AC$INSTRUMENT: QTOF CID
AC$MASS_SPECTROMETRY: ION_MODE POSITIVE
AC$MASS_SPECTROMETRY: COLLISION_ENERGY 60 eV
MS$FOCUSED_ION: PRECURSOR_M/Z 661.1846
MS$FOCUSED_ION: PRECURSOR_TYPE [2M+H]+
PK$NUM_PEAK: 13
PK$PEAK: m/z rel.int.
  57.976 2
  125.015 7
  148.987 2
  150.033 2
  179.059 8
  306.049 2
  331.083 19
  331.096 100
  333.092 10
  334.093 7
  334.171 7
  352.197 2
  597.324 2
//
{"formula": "C16H15ClN4O2", "fragments": "331.096 C16H16ClN4O2+, 125.015 C7H6Cl+", "groups": "amide, benzene ring, pyridine, aryl chloride", "smiles": "CCC(NC(=O)c1ccc2n[nH]c(=O)n2c1)c1cccc(Cl)c1"}
